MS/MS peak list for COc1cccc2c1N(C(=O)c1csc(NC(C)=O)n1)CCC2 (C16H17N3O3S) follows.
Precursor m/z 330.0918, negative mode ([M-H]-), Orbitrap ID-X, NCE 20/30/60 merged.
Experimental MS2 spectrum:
70.9830 19
83.0246 50
172.0875 18
201.0486 13 C11H9N2S-
214.0981 16
228.0357 33 C12H8N2OS-
229.0434 28 C12H9N2OS-
255.0466 71
256.0545 29 C13H10N3OS-
271.0540 71 C14H11N2O2S-
298.0651 100 C15H12N3O2S-
330.0914 90 C16H16N3O3S-
